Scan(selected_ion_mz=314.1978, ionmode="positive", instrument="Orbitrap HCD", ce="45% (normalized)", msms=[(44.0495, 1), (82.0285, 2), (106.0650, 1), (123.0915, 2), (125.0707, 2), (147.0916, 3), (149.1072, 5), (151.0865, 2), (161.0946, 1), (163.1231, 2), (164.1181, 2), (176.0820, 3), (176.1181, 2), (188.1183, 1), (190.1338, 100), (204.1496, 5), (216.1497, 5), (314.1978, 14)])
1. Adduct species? [M+H]+
2. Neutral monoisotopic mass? 313.1903
3. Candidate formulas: C17H23N5O (+0.8 ppm), C13H28FNO6 (+1.5 ppm), C9H27N7O3S (+2.9 ppm); 8 CHNOPSFCl formulas within 5 ppm
4. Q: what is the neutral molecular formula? C17H23N5O
5. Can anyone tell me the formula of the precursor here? C17H24N5O+
6. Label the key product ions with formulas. 216.1497 C13H18N3+, 204.1496 C12H18N3+, 190.1338 C11H16N3+
7. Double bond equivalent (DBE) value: 9
8. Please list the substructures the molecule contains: tertiary amine; piperazine; pyrimidine
9. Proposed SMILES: Cc1nc(C2CC2)nc(N2CCN(Cc3cocn3)CC2)c1C
